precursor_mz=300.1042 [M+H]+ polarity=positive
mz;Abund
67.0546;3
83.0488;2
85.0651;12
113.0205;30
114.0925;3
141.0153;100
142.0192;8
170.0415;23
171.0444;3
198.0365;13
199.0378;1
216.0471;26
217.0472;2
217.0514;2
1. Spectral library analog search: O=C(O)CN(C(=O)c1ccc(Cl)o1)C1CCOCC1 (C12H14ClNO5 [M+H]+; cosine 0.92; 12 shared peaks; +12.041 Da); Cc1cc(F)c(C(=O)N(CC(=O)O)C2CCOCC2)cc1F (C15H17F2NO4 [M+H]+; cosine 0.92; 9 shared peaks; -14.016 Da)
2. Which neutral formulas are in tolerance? C14H15F2NO4 (0.0 ppm), C15H11F2N5 (-4.4 ppm), C15H16F3NS (+4.6 ppm); 39 CHNOPSFCl formulas within 10 ppm
3. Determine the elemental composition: C14H15F2NO4
4. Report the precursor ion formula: C14H16F2NO4+
5. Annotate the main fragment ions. 216.0471 C9H8F2NO3+; 141.0153 C7H3F2O+; 113.0205 C6H3F2+
6. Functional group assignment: carboxylic acid, amide, benzene ring, aryl fluoride
7. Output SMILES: O=C(O)CN(C(=O)c1cc(F)ccc1F)C1CCOCC1
8. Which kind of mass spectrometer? Bruker timsTOF Pro 2
9. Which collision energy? stepped 20/40/60 eV
10. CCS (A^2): 158.8
